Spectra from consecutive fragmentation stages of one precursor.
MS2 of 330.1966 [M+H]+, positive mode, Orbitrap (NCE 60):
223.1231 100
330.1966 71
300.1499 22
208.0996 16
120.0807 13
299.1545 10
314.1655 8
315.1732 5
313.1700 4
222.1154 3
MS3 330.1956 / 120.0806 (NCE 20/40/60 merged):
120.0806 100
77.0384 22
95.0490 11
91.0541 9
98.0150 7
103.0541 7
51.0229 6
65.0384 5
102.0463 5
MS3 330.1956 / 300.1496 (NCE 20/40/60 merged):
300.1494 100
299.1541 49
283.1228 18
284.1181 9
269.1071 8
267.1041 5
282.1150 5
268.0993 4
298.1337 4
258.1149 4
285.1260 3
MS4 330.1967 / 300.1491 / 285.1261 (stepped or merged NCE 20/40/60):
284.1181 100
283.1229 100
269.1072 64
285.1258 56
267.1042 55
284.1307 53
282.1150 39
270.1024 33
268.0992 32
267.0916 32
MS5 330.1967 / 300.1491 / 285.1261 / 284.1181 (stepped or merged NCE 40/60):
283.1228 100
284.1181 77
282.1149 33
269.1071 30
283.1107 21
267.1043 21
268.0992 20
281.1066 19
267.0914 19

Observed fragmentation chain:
C22H24N3+, minus C14H14N2 gives C8H10N+
C22H24N3+, minus C2H6 gives C20H18N3+, minus CH3 gives C19H15N3+, minus H gives C19H14N3+
Q: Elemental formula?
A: C22H23N3
Q: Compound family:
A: Benzene and substituted derivatives
Q: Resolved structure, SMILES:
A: CC1=CC(=C(c2ccc(N)c(C)c2)c2ccc(N)c(C)c2)C=CC1=N
Q: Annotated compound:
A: new fuchsin free base
